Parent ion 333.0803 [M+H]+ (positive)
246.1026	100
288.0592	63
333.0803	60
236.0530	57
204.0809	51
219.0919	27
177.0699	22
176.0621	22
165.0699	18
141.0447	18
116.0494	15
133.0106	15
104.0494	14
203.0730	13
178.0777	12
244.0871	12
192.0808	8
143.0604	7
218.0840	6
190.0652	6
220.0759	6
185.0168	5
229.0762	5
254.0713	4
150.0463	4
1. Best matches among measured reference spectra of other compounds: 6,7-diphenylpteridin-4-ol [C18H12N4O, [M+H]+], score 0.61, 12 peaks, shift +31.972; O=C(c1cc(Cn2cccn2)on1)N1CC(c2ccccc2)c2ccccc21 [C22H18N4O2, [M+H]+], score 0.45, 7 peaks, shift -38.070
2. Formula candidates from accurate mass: C18H12N4OS (-0.5 ppm), C16H14FN2O3P (+1.3 ppm), C17H16O5S (+3.6 ppm), C15H13FN4O2S (-3.9 ppm); 43 CHNOPSFCl formulas within 5 ppm
3. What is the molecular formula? C18H12N4OS
4. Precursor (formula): C18H13N4OS+
5. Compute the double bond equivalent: 15
6. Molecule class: Organoheterocyclic compounds > Pteridines and derivatives
7. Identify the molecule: SCR7 pyrazine
8. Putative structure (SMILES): c1ccccc1-c1nc2[nH]c(=S)[nH]c(=O)c2nc1-c1ccccc1
9. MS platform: Orbitrap ID-X, MSn scans merged into one pseudo-MS2
10. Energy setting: stepped or merged NCE 20/40/45/60
